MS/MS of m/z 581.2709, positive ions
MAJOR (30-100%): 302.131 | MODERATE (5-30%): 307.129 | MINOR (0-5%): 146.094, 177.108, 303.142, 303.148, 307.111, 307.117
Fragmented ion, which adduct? [2M+Na]+. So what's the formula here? C14H21N3OS. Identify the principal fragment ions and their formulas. 302.131 C14H21N3NaOS+. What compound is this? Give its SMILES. Cc1ncc(CN(C)C(=O)NC(C2CC2)C2CC2)s1. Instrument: Bruker timsTOF Pro 2. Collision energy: 20/40/60 eV combined. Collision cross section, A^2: 235.8.
